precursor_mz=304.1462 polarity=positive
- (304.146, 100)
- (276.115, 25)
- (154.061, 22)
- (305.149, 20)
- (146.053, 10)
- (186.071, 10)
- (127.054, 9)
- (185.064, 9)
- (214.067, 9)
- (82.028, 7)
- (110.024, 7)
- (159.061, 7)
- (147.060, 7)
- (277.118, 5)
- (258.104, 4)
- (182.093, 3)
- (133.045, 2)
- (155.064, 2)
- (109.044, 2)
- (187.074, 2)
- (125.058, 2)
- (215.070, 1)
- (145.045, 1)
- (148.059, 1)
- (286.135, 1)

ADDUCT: [M+H]+
FORMULA: C16H18FN3O2
DIAGNOSTIC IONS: 109.044 = fluorobenzyl
GROUPS: alcohol, benzene ring, pyrrolidine, pyrimidine, aryl fluoride
SMILES: N1(c2cc(OCC)ncn2)CC(O)CC1c1ccc(F)cc1
INSTRUMENT: Bruker timsTOF Pro 2
COLLISION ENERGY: stepped 20/40/60 eV
CCS: 166.8
